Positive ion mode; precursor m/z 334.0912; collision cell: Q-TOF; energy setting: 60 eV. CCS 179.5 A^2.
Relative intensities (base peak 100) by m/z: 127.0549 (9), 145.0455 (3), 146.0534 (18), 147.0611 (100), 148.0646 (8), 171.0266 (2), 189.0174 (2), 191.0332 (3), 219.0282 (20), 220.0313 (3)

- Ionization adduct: [M+H]+
- Theoretical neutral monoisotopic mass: 333.0835
- Precursor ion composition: C17H17FNO3S+
- Propose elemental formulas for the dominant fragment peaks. 219.0282 C12H8FOS+
- Ion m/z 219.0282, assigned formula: C12H8FOS+
- Loss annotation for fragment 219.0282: C5H9NO2
- Formula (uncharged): C17H16FNO3S
- RDBE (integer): 10
- What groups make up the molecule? carboxylic acid; amide; benzene ring; pyrrolidine; thiophene; aryl fluoride
- Give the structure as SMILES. Cc1cc(C(=O)N2CCC(C(=O)O)C2)sc1-c1ccc(F)cc1
- Known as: 1-[5-(4-fluorophenyl)-4-methylthiophene-2-carbonyl]pyrrolidine-3-carboxylic acid
